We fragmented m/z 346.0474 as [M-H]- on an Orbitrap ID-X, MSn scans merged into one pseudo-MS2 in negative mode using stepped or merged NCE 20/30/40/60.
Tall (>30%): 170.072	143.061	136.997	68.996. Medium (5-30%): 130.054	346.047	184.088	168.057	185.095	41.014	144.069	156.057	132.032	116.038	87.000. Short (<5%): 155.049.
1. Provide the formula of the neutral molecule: C13H12F3N3O3S
2. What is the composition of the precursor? C13H11F3N3O3S-
3. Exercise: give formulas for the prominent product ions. 136.997 C3F3N2O-, 68.996 CF3-, 41.014 CHN2-
4. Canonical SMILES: CC1(NS(=O)(=O)c2ccc(-c3noc(C(F)(F)F)n3)cc2)CC1
